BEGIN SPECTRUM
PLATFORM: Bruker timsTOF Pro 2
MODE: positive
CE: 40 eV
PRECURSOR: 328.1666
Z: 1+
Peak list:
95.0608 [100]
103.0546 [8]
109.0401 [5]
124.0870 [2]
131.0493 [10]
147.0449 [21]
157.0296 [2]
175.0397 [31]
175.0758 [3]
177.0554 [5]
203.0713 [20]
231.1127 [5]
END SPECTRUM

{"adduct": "[M+H]+", "formula": "C18H21N3O3", "smiles": "CCOc1cccc2c1OCC(C(=O)N(C)Cc1cnn(C)c1)=C2"}
